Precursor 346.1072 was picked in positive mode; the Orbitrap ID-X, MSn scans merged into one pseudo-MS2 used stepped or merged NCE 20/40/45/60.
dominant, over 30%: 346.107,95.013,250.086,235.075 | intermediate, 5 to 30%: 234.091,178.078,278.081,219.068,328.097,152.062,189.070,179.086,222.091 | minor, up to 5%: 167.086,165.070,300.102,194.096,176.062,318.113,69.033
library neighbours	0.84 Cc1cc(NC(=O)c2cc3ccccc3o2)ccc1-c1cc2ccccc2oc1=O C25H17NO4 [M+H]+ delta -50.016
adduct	[M+H]+
candidate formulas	C21H15NO4 (-0.5 ppm), C16H18F3NO2S (-3.2 ppm), C12H24ClNO6S (-3.9 ppm), C14H12F5N5 (-3.9 ppm), C9H18F2N5O5P (-4.2 ppm); 41 CHNOPSFCl formulas within 5 ppm
formula	C21H15NO4
groups	amide, benzene ring, furan
smiles	Cc1cc(NC(=O)c2ccco2)ccc1-c1cc2ccccc2oc1=O
